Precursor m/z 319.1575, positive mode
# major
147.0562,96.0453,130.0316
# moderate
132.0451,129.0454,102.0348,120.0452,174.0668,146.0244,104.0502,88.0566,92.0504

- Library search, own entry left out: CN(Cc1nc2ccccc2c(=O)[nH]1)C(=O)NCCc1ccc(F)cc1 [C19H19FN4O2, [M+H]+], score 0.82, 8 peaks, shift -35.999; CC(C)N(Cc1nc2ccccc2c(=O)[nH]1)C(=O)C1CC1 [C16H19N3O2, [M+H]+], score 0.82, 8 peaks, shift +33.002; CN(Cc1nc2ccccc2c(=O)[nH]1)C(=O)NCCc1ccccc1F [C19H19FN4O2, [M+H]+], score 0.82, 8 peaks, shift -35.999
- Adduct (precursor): [M+H]+
- Formula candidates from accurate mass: C18H23ClN2O (+1.0 ppm), C16H19FN4O2 (+3.2 ppm), C13H23FN4O2S (-7.4 ppm), C14H27N2O2PS (-9.0 ppm); 37 CHNOPSFCl formulas within 10 ppm
- Identify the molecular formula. C16H19FN4O2
- Formula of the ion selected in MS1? C16H20FN4O2+
- Moieties: amide; secondary amine; benzene ring; pyrrolidine; pyrimidine
- What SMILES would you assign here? CCN(Cc1nc2ccccc2c(=O)[nH]1)C(=O)C1(F)CCNC1
- Which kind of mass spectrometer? Bruker timsTOF Pro 2
- Energy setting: 60 eV
- Collision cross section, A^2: 169.3
